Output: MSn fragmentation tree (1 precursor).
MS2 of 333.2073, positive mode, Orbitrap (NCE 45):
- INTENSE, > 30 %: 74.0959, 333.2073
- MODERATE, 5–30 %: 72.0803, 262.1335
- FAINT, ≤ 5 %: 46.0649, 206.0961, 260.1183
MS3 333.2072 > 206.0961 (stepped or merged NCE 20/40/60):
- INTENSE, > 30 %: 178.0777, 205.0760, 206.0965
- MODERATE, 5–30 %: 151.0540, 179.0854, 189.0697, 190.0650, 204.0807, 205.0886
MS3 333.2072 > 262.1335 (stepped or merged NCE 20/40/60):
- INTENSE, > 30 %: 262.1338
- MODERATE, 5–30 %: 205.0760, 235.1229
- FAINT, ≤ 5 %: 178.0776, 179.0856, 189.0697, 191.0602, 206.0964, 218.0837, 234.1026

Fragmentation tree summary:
C21H25N4+ -(C6H13N3)-> C15H12N+
C21H25N4+ -(C4H9N)-> C17H16N3+
{"adduct": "[M+H]+", "formula": "C21H24N4", "smiles": "CCN(C=Nc1nc2c(c(-c3ccccc3)c1C#N)CCCC2)CC"}
